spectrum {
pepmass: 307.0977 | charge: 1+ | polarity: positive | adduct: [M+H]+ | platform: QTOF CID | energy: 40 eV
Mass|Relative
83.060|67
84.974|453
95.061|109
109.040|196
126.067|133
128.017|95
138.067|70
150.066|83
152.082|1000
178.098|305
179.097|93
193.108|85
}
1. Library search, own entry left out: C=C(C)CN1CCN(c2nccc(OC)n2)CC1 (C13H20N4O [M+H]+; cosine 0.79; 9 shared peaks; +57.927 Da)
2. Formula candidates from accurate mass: C10H8F2N10 (+0.9 ppm), C12H14N6O2S (+1.7 ppm), C11H19ClN4O2S (-4.3 ppm), C9H12F2N6O4 (+5.3 ppm), C8H20ClFN4O3S (-8.0 ppm); 60 CHNOPSFCl formulas within 10 ppm
3. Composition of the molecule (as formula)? C12H14N6O2S
4. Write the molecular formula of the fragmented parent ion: C12H15N6O2S+
5. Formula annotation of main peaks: 193.108 C9H13N4O+; 178.098 C9H12N3O+; 152.082 C7H10N3O+; 150.066 C7H8N3O+; 138.067 C6H8N3O+; 126.067 C5H8N3O+; 109.040 C5H5N2O+; 95.061 C5H7N2+
6. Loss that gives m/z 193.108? C3H2N2OS
7. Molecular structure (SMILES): COc1ccnc(N2CCN(C(=O)c3csnn3)CC2)n1
